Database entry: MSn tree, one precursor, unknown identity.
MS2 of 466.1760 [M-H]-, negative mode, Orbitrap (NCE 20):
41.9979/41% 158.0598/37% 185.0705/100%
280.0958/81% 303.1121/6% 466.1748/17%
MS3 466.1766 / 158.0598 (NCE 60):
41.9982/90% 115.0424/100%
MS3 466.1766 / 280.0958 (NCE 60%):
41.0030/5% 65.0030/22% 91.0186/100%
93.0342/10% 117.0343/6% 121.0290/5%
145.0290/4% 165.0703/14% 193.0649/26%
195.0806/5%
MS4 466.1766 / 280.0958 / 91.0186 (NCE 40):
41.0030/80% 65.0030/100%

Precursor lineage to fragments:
C28H24N3O4-, minus C11H10N2O gives C17H14NO3-, minus C11H11NO2 gives C6H3O-
Determine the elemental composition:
C28H25N3O4
Elucidated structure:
CN1C(=O)c2ccccc2C(C(=O)NCCc2c[nH]c3ccccc23)C1c1ccc2c(c1)OCO2
